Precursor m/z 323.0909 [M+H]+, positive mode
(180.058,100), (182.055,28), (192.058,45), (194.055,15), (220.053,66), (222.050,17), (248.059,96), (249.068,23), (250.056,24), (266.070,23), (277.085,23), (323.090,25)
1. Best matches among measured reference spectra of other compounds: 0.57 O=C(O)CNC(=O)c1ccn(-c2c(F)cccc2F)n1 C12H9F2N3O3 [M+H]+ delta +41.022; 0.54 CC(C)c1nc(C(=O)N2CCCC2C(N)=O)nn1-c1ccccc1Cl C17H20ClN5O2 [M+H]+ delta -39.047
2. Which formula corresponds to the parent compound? C14H15ClN4O3
3. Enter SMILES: CCCc1c(C(=O)NCC(=O)O)nnn1-c1cccc(Cl)c1
4. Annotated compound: 2-{[1-(3-chlorophenyl)-5-propyl-1H-1,2,3-triazol-4-yl]formamido}acetic acid
5. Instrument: Bruker timsTOF Pro 2
6. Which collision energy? 20 eV
7. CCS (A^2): 174.2
